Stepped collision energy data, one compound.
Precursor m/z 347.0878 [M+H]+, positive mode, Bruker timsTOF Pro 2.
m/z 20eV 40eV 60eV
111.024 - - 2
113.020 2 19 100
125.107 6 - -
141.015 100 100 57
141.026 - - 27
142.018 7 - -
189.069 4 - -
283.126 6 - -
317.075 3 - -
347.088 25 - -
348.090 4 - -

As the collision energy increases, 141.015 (C7H3F2O+) gives way to 113.020 (C6H3F2+) as the dominant ion.
Proposed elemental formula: C14H16F2N2O4S. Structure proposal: O=C(c1ccc(F)c(F)c1)N1CCN(S(=O)(=O)C2COC2)CC1. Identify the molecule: 1-(3,4-difluorobenzoyl)-4-(oxetane-3-sulfonyl)piperazine.
